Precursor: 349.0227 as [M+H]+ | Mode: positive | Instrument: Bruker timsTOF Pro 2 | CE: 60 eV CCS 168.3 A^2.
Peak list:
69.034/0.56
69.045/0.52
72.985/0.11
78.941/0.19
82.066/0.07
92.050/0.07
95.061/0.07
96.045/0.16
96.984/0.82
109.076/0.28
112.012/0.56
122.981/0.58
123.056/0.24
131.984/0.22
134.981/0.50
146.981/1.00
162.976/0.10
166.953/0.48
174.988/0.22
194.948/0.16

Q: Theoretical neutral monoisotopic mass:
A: 348.0147
Q: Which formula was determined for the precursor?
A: C13H12ClF2N2O3S+
Q: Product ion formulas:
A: 194.948 C6H2ClF2OS+; 166.953 C5H2ClF2S+; 146.981 C6H2ClF2+; 123.056 C6H7N2O+; 112.012 C6H2F2+; 109.076 C6H9N2+; 96.045 C5H6NO+; 69.045 C3H5N2+
Q: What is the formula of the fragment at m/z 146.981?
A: C6H2ClF2+
Q: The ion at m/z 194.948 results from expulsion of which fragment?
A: C7H10N2O2
Q: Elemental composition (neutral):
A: C13H11ClF2N2O3S
Q: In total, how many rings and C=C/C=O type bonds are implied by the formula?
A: 8
Q: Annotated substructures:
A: aniline nitrogen; sulfonamide; benzene ring; aryl fluoride; aryl chloride
Q: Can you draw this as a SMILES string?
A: Cc1noc(C2CC2)c1NS(=O)(=O)c1c(Cl)ccc(F)c1F
